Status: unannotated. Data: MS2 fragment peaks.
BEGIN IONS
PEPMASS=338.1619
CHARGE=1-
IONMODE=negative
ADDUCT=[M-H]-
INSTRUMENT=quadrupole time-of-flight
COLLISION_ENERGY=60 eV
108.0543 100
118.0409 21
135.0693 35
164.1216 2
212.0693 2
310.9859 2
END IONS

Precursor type [M-H]-; M(neutral) = 338.1619 + 1.0073 = 339.1692 Da.
Candidates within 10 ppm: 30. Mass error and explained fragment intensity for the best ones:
C18H21N5O2 -1.0 ppm, 99%
C15H22FN5O3 -4.4 ppm, 98%
C12H26ClN5O4 +5.4 ppm, 86%
C16H26N3O3P -5.9 ppm, 98%
C11H26N5O5P +6.0 ppm, 86%
Coverage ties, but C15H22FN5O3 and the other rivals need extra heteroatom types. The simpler C18H21N5O2 is right (-1.0 ppm; RDBE 11).
The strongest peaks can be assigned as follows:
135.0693 C6H7N4-, loss of C12H13NO2
118.0409 C6H4N3-, loss of C12H16N2O2
Structural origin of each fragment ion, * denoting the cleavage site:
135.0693 *C1CC(c2ncn[nH]2)N(*)C1
Compound: 3-(1H-indol-3-yl)-1-[(2S,4R)-4-methoxy-2-(1H-1,2,4-triazol-5-yl)pyrrolidin-1-yl]propan-1-one. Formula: C18H21N5O2. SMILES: COC1CC(c2ncn[nH]2)N(C(=O)CCc2c[nH]c3ccccc23)C1.
